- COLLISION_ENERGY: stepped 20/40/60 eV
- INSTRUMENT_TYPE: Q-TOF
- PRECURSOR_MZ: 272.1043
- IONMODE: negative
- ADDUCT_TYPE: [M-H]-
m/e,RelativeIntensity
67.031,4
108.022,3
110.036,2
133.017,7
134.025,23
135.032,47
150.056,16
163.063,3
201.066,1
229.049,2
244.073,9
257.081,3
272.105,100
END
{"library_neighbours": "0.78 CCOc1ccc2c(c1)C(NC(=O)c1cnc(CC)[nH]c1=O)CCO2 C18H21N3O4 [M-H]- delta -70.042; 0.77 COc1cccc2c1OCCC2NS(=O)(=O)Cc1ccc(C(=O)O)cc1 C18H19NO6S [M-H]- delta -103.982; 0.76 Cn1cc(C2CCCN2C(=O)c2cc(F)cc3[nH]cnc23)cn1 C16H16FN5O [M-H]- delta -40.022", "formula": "C14H15N3O3", "precursor_ion": "C14H14N3O3-", "fragments": "244.073 C12H10N3O3-, 150.056 C8H8NO2-, 67.031 C3H3N2-", "groups": "amide; methoxy; benzene ring; pyrazole", "smiles": "COc1ccc2c(c1)C(NC(=O)c1cn[nH]c1)CCO2", "name": "N-[(4S)-6-methoxy-3,4-dihydro-2H-1-benzopyran-4-yl]-1H-pyrazole-4-carboxamide"}
